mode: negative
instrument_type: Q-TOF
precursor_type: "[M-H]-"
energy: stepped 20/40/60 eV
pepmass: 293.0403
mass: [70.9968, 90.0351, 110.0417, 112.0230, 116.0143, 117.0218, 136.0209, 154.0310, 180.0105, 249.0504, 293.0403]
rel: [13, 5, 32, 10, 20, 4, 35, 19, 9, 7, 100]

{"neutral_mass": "294.0474", "precursor_ion": "C13H10FN2O3S-", "fragments": "249.0504 C12H10FN2OS-; 180.0105 C8H3FNO3-; 154.0310 C7H5FNO2-; 136.0209 C7H3FNO-; 116.0143 C7H2NO-; 112.0230 C5H6NS-; 110.0417 C6H5FN-; 90.0351 C6H4N-", "neutral_losses": "CO2 (carbon dioxide) to 249.0504", "formula": "C13H11FN2O3S", "rdbe": "9", "groups": "carboxylic acid, amide, benzene ring, thiazole, aryl fluoride", "smiles": "c1(F)cc(NC(=O)Cc2csc(C)n2)ccc1C(=O)O", "name": "2-fluoro-4-[2-(2-methyl-1,3-thiazol-4-yl)acetamido]benzoic acid"}
